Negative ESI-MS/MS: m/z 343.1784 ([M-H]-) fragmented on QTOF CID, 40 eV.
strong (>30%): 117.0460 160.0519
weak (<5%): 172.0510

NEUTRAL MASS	344.1848
FORMULA	C18H24N4O3
SMILES	CCN(CC1CCOC1)C(=O)CCNC(=O)c1[nH]nc2ccccc12
